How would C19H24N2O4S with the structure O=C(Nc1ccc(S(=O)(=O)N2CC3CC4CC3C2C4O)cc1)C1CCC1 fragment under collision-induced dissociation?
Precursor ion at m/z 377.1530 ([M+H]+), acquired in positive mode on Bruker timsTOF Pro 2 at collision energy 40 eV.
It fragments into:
above 30% of base peak: [108.0451, 138.0924 [C8H12NO+], 146.0612 [C9H8NO+], 156.0123 [C6H6NO2S+], 174.0927 [C11H12NO+], 238.0536 [C11H12NO3S+]]
5-30%: [111.1051 [C7H13N+], 122.0973 [C8H12N+]]
Collision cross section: 193.5
